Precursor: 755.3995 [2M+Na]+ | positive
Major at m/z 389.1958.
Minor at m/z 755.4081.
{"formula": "C21H26N4O2", "fragments": "389.1958 C21H26N4NaO2+", "instrument": "Bruker timsTOF Pro 2", "collision_energy": "20 eV", "ccs": "274.0"}
